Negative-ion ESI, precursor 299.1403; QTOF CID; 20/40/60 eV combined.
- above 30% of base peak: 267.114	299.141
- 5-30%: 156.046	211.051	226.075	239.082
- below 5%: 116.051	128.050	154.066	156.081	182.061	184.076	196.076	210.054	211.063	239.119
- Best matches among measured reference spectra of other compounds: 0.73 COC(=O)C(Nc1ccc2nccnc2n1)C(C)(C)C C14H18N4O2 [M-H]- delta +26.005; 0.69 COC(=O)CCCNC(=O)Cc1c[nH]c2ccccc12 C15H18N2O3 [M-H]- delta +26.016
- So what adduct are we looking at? [M-H]-
- Composition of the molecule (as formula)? C17H20N2O3
- Ion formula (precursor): C17H19N2O3-
- Groups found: ester; amide; methoxy; benzene ring; indole
- Structure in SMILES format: c1ccc2[nH]cc(CC(=O)N(C3CC3)C(C)C(=O)OC)c2c1
